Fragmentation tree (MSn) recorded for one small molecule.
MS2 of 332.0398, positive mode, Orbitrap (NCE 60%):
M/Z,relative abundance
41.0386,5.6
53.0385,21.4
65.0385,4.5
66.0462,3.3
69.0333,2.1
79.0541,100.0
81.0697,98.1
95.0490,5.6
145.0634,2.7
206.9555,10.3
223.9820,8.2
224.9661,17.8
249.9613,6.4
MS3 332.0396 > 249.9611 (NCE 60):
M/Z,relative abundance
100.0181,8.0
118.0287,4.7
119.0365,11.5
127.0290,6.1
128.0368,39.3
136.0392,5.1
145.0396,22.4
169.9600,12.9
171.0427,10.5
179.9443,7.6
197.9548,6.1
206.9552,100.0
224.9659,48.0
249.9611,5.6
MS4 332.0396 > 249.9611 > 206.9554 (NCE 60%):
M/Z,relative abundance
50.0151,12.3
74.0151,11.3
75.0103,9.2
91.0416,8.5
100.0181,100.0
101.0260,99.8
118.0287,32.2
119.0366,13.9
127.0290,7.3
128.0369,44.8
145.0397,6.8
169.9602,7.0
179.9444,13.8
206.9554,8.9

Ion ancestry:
C15H15BrN3O+ -(C6H10)-> C9H5BrN3O+ -(CHNO)-> C8H4BrN2+
Adduct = [M+H]+
Formula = C15H14BrN3O
Smiles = C=C1CC(C)(C(=O)Nc2ccc3cc(Br)cnc3n2)C1
Name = N-(6-bromo-1,8-naphthyridin-2-yl)-1-methyl-3-methylidenecyclobutane-1-carboxamide
